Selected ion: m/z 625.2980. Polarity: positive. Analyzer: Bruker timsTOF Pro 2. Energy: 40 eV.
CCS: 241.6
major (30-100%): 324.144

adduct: [2M+Na]+
neutral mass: 301.1539
formula: C15H19N5O2
rdbe: 9
